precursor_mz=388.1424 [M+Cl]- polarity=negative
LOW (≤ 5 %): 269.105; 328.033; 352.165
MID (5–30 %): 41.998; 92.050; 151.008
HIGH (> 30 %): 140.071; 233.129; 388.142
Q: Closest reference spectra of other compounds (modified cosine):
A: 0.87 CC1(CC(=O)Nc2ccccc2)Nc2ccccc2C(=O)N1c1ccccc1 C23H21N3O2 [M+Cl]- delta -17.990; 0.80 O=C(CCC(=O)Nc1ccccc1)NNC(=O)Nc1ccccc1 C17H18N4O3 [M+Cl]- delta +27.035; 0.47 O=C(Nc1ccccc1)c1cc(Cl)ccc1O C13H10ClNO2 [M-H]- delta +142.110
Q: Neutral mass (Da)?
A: 353.1739
Q: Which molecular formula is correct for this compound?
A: C20H23N3O3
Q: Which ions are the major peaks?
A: 352.165 C20H22N3O3-, 233.129 C13H17N2O2-, 140.071 C7H10NO2-, 92.050 C6H6N-, 41.998 CNO-
Q: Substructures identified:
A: urea; carbamate; benzene ring
Q: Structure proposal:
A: O=C(Nc1ccccc1)NC1CCCC(OC(=O)Nc2ccccc2)C1
Q: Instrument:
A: Orbitrap ID-X
Q: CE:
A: merged NCE 20/30/60
